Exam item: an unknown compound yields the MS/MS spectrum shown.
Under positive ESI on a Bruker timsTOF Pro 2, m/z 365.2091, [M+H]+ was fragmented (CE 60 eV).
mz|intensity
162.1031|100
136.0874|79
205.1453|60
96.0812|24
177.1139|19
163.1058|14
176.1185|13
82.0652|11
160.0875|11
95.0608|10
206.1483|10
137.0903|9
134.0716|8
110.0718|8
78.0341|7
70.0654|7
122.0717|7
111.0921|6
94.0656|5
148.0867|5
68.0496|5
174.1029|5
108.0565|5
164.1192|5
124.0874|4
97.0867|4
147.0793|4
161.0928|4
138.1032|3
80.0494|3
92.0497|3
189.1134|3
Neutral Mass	364.2012
Fragments	205.1453 C11H17N4+; 177.1139 C9H13N4+; 162.1031 C9H12N3+; 136.0874 C7H10N3+; 96.0812 C6H10N+
Formula	C20H24N6O
Rdbe	12
Groups	tertiary amine; benzene ring; piperidine
Name	3-(5-cyclopropyl-1H-1,2,4-triazol-3-yl)-1-[2-(3-phenyl-1,2,4-oxadiazol-5-yl)ethyl]piperidine
Smiles	c1ccc(-c2noc(CCN3CCCC(c4n[nH]c(C5CC5)n4)C3)n2)cc1
